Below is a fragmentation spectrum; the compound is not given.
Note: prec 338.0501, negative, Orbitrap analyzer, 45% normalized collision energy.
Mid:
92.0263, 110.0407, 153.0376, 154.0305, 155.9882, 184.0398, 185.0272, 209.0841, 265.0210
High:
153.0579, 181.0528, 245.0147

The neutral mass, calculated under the [M-H]- assumption, is 338.0501 + 1.0073 = 339.0574 Da.
Formula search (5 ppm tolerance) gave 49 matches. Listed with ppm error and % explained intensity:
C15H14FNO5S -0.9 ppm, 100%
C10H15ClFN5O3S +1.7 ppm, 100%
C9H15FN5O4PS +2.2 ppm, 100%
Result: C15H14FNO5S (-0.9 ppm, RDBE 9). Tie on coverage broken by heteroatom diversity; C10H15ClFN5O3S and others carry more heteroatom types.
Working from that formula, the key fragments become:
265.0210 C12H8FNO3S-, loss of C3H5O2
245.0147 C12H7NO3S-, loss of C3H6FO2
185.0272 C8H9O3S-, loss of C7H4FNO2
110.0407 C6H5FN-, loss of C9H8O5S
92.0263 C6H4O-, loss of C9H9FNO4S
Here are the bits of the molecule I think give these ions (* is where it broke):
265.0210 *Oc1cccc(S(=O)(=O)Nc2ccc(*)cc2F)c1
185.0272 *S(=O)(=O)c1cccc(OCC)c1
110.0407 *Nc1ccc(*)cc1F
92.0263 *Oc1cccc(*)c1
Correct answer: CCOc1cccc(S(=O)(=O)Nc2ccc(C(=O)O)cc2F)c1 with formula C15H14FNO5S
